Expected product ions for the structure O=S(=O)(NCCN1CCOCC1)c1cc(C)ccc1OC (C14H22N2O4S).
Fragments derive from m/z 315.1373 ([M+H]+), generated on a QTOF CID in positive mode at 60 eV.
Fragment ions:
>30% at m/z 91.0544 [C7H7+] 100.0760 [C5H10NO+].
5-30% at m/z 65.0387 [C5H5+] 70.0653 [C4H8N+] 77.0387 [C6H5+] 84.0808 [C5H10N+] 114.0918 [C6H12NO+].
<5% at m/z 109.0654 [C7H9O+].
CCS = 170.1
